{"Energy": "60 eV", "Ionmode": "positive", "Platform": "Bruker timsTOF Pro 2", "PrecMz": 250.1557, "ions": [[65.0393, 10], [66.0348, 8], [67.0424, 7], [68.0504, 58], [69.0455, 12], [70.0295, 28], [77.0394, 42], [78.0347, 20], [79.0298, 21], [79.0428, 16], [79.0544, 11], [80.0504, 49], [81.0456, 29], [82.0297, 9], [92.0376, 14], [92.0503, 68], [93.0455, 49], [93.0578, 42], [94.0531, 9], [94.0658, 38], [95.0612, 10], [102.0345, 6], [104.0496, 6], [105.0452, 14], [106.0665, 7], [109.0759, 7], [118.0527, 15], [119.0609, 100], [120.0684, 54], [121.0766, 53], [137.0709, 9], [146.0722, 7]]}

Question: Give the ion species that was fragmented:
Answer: [M+H]+
Question: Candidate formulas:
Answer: C10H20FN3O3 (-1.8 ppm), C13H19N3O2 (+2.8 ppm), C12H24ClNO2 (-4.5 ppm), C8H20ClN7 (+6.2 ppm); 5 CHNOPSFCl formulas within 10 ppm
Question: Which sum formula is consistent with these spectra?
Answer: C13H19N3O2
Question: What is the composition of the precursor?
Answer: C13H20N3O2+
Question: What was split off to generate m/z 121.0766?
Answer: C6H11NO2
Question: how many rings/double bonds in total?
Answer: 6
Question: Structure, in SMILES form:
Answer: N(C(=O)c1cnc(C2CC2)nc1)C(CC)COC
